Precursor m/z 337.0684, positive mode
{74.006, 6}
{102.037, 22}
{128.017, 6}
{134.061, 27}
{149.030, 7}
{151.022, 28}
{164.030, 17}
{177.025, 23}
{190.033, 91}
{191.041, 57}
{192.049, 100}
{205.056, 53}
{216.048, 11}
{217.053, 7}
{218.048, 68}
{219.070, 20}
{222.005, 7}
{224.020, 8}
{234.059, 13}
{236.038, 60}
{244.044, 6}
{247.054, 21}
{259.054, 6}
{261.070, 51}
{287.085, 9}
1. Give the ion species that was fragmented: [M+H]+
2. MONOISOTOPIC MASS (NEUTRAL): 336.0602
3. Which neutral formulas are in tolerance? C10H19F2O6PS (+1.0 ppm), C15H8N6O4 (+1.3 ppm), C15H16N2O3S2 (+2.6 ppm), C10H14F2N6OS2 (-8.1 ppm); 114 CHNOPSFCl formulas within 10 ppm
4. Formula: C15H16N2O3S2
5. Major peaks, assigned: 192.049 C10H10NOS+, 191.041 C10H9NOS+, 190.033 C10H8NOS+
6. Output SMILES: c1cc(OC)ccc1-c1ncc(C(=O)N2CCS(=O)CC2)s1
7. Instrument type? Bruker timsTOF Pro 2
8. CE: 40 eV
9. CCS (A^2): 178.5
